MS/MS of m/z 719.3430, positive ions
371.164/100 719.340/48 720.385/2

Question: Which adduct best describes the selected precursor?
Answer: [2M+Na]+
Question: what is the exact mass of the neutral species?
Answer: 348.1762
Question: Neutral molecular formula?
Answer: C18H22F2N4O
Question: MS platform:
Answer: Bruker timsTOF Pro 2
Question: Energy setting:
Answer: stepped 20/40/60 eV
Question: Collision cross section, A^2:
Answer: 239.2
